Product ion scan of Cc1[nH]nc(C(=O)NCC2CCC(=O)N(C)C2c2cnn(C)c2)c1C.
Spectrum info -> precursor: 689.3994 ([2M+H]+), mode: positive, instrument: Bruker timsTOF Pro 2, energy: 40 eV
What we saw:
(133.0766,5) C8H9N2+, (175.0872,2) C10H11N2O+, (194.1294,30) C10H16N3O+, (206.1293,100) C11H16N3O+, (345.2040,8) C17H25N6O2+
CCS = 271.2
